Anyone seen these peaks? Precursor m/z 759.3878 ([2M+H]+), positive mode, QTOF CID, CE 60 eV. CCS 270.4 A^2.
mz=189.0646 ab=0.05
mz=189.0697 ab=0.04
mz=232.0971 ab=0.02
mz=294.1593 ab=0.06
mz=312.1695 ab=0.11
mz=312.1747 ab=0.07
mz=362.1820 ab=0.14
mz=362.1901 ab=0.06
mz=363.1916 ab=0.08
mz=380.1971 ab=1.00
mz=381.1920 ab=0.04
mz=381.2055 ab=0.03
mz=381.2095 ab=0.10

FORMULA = C22H25N3O3
PRECURSOR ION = C44H51N6O6+
SMILES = O=C(Nc1cc(C(=O)N2CCC(c3ccccc3)C(CO)C2)ccn1)C1CC1
